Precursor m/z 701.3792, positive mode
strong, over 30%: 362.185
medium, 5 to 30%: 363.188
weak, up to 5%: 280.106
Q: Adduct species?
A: [2M+Na]+
Q: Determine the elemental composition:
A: C20H25N3O2
Q: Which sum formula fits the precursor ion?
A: C40H50N6NaO4+
Q: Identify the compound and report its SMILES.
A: O=C(c1ccccc1)N1CCC(c2nc(C3CCCCC3)no2)CC1
Q: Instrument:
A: Bruker timsTOF Pro 2
Q: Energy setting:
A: stepped 20/40/60 eV
Q: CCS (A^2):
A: 265.1
